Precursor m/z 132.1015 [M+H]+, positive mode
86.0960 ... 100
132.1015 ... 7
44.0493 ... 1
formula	C6H13NO2
neutral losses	CH2O2 (formic acid (or H2O + CO)) to 86.0960
diagnostic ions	86.0960 = leucine/isoleucine immonium
class	Amino acids, peptides, and analogues
np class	Amino acids and Peptides; Small peptides
smiles	CC(C)CC(N)C(=O)O
name	L-leucine
reported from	Caenorhabditis elegans, Homo sapiens, Saccharomyces cerevisiae and others
instrument	Orbitrap ID-X
collision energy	NCE 15%
